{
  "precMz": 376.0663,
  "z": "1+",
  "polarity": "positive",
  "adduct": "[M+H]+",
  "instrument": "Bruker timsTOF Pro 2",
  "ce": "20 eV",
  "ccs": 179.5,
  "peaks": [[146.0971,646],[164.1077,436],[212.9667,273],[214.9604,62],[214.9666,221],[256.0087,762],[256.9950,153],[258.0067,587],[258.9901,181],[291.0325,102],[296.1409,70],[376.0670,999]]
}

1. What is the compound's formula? C17H18BrN3O2
2. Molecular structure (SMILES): O=C(c1[nH]nc(C2CC2)c1Br)N1CCOC(c2ccccc2)C1
3. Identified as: 4-(4-bromo-3-cyclopropyl-1H-pyrazole-5-carbonyl)-2-phenylmorpholine
